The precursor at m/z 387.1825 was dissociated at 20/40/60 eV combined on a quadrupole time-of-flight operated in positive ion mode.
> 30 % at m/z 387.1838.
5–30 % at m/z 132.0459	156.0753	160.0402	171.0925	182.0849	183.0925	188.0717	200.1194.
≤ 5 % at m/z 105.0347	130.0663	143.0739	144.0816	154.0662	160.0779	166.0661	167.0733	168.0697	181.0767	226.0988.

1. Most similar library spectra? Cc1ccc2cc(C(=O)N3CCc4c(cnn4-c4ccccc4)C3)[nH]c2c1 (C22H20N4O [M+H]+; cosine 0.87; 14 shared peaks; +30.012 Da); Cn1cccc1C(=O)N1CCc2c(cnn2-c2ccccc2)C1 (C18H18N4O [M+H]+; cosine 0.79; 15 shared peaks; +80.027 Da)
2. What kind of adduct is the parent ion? [M+H]+
3. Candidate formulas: C14H31ClN4O4S (-0.6 ppm), C17H27ClF4N2O (+1.1 ppm), C23H22N4O2 (+2.5 ppm); 94 CHNOPSFCl formulas within 10 ppm
4. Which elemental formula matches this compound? C23H22N4O2
5. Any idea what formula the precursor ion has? C23H23N4O2+
6. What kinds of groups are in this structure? amide; benzene ring; indole; pyrazole
7. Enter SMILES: CCOc1ccc2cc(C(=O)N3CCc4c(cnn4-c4ccccc4)C3)[nH]c2c1
